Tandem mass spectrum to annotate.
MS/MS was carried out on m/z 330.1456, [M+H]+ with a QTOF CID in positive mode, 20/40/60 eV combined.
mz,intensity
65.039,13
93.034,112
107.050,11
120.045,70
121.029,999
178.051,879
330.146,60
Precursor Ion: C17H20N3O4+
Fragments: 178.051 C9H8NO3+, 121.029 C7H5O2+, 120.045 C7H6NO+, 93.034 C6H5O+
Formula: C17H19N3O4
Rdbe: 10
Groups: amide, benzene ring, pyrrolidine
Smiles: Cc1cc(C2CCCN2C(=O)c2ccc(OCC(N)=O)cc2)no1
Name: 2-{4-[2-(5-methyl-1,2-oxazol-3-yl)pyrrolidine-1-carbonyl]phenoxy}acetamide
